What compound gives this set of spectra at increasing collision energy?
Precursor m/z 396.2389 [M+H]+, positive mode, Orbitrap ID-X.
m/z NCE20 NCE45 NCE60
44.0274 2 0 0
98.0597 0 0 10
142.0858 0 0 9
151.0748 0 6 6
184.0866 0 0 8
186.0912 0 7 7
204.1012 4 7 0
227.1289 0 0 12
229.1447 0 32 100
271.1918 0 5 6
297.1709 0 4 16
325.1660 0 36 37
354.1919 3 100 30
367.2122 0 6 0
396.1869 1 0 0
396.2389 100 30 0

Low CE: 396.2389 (C22H30N5O2+) most intense. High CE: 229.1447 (C13H17N4+) most intense.
1. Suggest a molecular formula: C22H29N5O2
2. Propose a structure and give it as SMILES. CC(C)n1c(N2CC3CN(C(=O)C4CCC(=O)NC4)CC3C2)nc2ccccc21
